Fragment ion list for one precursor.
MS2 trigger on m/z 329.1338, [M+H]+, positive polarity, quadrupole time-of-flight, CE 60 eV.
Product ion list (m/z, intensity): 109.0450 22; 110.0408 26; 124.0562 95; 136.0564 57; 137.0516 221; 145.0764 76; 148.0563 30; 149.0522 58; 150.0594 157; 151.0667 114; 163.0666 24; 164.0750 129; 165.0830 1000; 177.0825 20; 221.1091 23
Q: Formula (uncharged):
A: C15H21FN2O3S
Q: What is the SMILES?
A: c1cc(F)cc2c1N(CCC)CCN2C(=O)C(C)S(C)(=O)=O
